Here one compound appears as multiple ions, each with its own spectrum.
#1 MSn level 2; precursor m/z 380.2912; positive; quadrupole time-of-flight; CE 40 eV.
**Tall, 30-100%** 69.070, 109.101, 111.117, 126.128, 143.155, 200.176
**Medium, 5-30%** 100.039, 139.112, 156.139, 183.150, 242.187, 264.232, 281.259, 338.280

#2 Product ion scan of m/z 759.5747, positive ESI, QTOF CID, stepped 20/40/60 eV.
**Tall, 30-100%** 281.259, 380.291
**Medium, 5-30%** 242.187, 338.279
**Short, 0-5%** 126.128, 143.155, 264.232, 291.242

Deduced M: 379.2839 from 380.2912 as [M+H]+; 379.2837 from 759.5747 as [2M+H]+.
Q: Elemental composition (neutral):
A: C21H37N3O3
Q: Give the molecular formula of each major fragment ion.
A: from the [2M+H]+ precursor, 380.291 C21H38N3O3+; 338.279 C19H36N3O2+; 281.259 C17H33N2O+; 242.187 C12H24N3O2+; 143.155 C8H19N2+
Q: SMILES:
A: CC(=O)NCC(=O)NCC1CCC(CNC(=O)C2CC(C(C)(C)C)C2)CC1
